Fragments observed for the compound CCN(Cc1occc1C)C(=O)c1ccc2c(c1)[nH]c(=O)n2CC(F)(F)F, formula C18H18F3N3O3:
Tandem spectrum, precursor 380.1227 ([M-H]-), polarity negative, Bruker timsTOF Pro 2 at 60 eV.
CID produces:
DOMINANT (> 30 %): 127.030 146.029. INTERMEDIATE (5–30 %): 116.038 174.023 186.068 194.030 202.042 216.058.
Collision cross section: 187.8
